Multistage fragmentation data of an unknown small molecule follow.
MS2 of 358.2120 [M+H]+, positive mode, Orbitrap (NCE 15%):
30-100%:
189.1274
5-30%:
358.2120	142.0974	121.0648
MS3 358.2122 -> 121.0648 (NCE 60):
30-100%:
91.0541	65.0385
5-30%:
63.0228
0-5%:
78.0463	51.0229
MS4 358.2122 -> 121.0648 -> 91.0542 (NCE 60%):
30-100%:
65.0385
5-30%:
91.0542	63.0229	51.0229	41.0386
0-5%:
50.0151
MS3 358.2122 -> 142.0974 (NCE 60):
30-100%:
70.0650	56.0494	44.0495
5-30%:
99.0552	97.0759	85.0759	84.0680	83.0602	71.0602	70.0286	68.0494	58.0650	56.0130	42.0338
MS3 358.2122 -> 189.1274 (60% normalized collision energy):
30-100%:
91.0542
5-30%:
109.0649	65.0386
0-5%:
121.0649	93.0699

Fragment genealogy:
C20H28N3O3+ -(C12H19N3O2)-> C8H9O+ -(CH2O)-> C7H7+
C20H28N3O3+ -(C14H16O2)-> C6H12N3O+
C20H28N3O3+ -(C7H11N3O2)-> C13H17O+
formula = C20H27N3O3
smiles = COc1ccccc1C1(C(=O)N2CCN3C(=O)NCC3C2)CCCCC1
